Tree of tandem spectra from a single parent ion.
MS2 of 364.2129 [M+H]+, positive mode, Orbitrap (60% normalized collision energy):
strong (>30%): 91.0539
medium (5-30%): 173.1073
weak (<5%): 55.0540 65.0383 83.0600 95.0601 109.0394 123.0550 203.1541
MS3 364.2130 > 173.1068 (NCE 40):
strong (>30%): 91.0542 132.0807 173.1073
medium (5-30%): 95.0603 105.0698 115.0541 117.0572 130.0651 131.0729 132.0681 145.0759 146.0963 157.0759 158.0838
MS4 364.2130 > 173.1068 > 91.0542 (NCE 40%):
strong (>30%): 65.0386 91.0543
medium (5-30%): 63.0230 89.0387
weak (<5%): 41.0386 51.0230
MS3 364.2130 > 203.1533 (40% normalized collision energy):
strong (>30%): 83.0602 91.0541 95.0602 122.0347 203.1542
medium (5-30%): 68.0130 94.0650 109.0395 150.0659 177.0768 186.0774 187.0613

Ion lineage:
C21H26N5O+ -(C10H13N3O)-> C11H13N2+ -(C4H6N2)-> C7H7+
Which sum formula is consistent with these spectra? C21H25N5O. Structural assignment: Cn1cc(C(=O)Nc2cnn(Cc3ccccc3)c2)c(C2CCCCC2)n1.
